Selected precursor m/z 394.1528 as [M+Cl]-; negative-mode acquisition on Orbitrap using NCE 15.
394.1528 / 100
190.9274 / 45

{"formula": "C19H25N3O4", "rdbe": "9"}
